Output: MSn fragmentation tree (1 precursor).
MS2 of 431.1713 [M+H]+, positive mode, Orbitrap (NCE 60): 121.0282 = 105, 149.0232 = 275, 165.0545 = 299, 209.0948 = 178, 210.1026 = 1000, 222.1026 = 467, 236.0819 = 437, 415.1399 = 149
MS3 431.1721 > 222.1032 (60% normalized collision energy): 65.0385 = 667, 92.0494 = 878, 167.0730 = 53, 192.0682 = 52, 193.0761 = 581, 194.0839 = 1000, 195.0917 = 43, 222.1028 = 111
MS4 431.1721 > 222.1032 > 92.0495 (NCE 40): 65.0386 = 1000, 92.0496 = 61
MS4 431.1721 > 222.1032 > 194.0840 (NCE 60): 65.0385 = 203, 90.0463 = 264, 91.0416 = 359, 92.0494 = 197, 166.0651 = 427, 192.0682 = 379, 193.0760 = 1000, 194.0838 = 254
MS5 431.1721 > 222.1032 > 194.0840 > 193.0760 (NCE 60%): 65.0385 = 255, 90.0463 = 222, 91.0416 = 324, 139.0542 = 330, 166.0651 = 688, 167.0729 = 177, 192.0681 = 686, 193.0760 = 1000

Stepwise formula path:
C24H23N4O4+ -(C10H11NO4)-> C14H12N3+ -(C8H6N2)-> C6H6N+
C24H23N4O4+ -(C10H11NO4)-> C14H12N3+ -(CH2N)-> C13H10N2+ -(H)-> C13H9N2+
Assigned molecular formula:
C24H22N4O4
Which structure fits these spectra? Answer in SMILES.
COc1ccc(C(=O)NCC(=O)Nc2ccc(-n3cnc4ccccc43)cc2)cc1OC
